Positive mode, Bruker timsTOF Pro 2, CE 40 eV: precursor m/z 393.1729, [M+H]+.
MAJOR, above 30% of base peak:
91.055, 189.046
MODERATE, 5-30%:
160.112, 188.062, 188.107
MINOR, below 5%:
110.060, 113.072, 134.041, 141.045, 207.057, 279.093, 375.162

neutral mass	392.1649
formula	C22H21FN4O2
smiles	O=C(NC1CCCN(Cc2ccccc2)C1=O)c1ccn(-c2ccccc2F)n1
